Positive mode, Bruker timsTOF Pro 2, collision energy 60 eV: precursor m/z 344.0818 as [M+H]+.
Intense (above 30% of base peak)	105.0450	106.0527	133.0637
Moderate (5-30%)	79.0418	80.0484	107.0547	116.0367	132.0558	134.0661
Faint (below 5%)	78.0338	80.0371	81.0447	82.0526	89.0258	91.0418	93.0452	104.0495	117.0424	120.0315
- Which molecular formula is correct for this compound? C15H13N5O3S
- Proposed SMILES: [nH]1ncc2c(NS(=O)(=O)c3cnc4onc(CC)c4c3)cccc12
